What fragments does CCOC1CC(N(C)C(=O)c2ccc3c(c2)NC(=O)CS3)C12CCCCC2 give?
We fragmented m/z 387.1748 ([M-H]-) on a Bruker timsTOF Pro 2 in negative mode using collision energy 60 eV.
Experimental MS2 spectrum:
214.074 999 C12H10N2O2-
219.060 956 C11H11N2OS-
217.043 364 C11H9N2OS-
130.030 300 C8H4NO-
158.025 252 C9H4NO2-
135.014 160
163.009 150 C8H5NOS-
247.051 67
117.021 64 C7H3NO-
247.046 60
134.007 55 C7H4NS-
145.052 54 C9H7NO-
158.063 50
198.040 48
131.038 46 C8H5NO-
265.098 46 C16H13N2O2-
CCS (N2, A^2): 204.7
